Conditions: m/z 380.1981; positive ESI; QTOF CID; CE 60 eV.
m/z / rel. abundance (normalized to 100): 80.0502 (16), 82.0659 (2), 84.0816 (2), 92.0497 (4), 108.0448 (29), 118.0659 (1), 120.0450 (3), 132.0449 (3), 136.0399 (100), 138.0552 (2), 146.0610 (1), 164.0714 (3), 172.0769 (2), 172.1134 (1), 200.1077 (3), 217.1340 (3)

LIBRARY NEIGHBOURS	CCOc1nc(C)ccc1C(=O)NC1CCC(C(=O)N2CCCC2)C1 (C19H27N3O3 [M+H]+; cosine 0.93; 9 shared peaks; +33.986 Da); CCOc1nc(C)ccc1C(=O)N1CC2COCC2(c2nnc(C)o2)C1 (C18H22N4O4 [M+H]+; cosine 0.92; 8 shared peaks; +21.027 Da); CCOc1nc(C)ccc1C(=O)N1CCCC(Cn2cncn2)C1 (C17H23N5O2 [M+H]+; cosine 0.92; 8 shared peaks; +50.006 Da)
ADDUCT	[M+H]+
FORMULA	C22H25N3O3
FRAGMENTS	136.0399 C7H6NO2+, 120.0450 C7H6NO+, 108.0448 C6H6NO+, 92.0497 C6H6N+, 80.0502 C5H6N+
GROUPS	amide; lactam; benzene ring; pyridine; piperidine
SMILES	CCOc1nc(C)ccc1C(=O)N1CCC(C2C(=O)Nc3ccccc32)CC1
